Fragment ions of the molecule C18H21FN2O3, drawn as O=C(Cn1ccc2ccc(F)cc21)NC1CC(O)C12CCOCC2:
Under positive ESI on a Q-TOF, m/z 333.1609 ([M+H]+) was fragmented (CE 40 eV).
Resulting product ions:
MAJOR: 148.056 [C9H7FN+]
MODERATE: 204.070 [C11H9FN2O+], 203.062 [C11H8FN2O+], 163.067 [C9H8FN2+], 136.055 [C8H7FN+]
MINOR: 175.067 [C10H8FN2+], 150.071 [C9H9FN+], 128.049 [C9H6N+], 105.070 [C8H9+], 95.086 [C7H11+], 93.070 [C7H9+], 91.054 [C7H7+], 81.070 [C6H9+], 79.054 [C6H7+], 77.039 [C6H5+]
CCS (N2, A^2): 172.6
